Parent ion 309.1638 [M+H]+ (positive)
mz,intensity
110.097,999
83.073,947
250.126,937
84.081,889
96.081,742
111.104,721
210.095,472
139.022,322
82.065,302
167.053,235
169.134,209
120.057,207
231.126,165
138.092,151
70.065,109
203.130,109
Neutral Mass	308.1558
Formula	C16H24N2O2S
Fragments	250.126 C14H20NOS+; 110.097 C7H12N+; 83.073 C5H9N+
Rdbe	6
Smiles	CNC(=O)C1CCCN(CCOc2ccc(SC)cc2)C1
Name	N-methyl-1-{2-[4-(methylsulfanyl)phenoxy]ethyl}piperidine-3-carboxamide
Instrument	Bruker timsTOF Pro 2
Collision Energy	40 eV
Ccs	179.2
